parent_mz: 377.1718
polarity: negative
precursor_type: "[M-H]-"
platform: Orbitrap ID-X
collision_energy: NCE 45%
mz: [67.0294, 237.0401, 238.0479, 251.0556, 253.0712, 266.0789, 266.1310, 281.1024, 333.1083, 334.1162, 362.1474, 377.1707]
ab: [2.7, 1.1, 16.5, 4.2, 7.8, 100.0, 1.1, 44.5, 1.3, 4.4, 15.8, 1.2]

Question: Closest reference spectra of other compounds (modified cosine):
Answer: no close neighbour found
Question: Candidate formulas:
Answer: C15H30F4N2S2 (+1.1 ppm), C10H28F2N8OS2 (-1.3 ppm), C20H22N6O2 (-3.6 ppm); 43 CHNOPSFCl formulas within 5 ppm
Question: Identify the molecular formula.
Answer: C20H22N6O2
Question: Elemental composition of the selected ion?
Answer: C20H21N6O2-
Question: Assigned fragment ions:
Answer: 362.1474 C19H18N6O2-, 334.1162 C17H14N6O2-, 281.1024 C15H13N4O2-, 266.0789 C14H10N4O2-, 253.0712 C13H9N4O2-
Question: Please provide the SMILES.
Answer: c1ccc2c(cc(-c3cc(NC(=O)c4ccnn4CC)n[nH]3)n2CC)c1OC
Question: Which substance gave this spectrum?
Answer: 1-ethyl-N-[3-(1-ethyl-4-methoxy-1H-indol-2-yl)-1H-pyrazol-5-yl]-1H-pyrazole-5-carboxamide
